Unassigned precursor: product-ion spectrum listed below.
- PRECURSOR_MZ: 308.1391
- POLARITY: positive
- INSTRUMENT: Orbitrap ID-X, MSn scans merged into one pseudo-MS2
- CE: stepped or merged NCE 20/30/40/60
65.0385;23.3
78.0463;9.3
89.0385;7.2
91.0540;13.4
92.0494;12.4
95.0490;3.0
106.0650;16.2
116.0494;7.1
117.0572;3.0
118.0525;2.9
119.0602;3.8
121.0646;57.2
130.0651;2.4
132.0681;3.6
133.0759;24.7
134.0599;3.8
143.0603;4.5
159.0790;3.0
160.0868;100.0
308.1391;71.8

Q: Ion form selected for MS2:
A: [M+H]+
Q: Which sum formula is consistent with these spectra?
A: C18H17N3O2
Q: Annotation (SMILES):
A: COc1cccc(CC(=O)Nc2ccc(-c3ccn[nH]3)cc2)c1
